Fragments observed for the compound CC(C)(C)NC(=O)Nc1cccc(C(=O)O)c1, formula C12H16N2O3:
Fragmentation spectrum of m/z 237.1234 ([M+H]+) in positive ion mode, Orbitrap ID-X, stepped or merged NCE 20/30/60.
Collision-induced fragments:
+++ [>30%]: 163.0500 [C8H7N2O2+],181.0608 [C8H9N2O3+]. ++ [5-30%]: 57.0697 [C4H9+],65.0383,90.0336 [C6H4N+],92.0492 [C6H6N+],94.0649 [C6H8N+],95.0489 [C6H7O+],136.0391 [C7H6NO2+],146.0234 [C8H4NO2+],237.1236 [C12H17N2O3+]. + [<5%]: 138.0548 [C7H8NO2+].
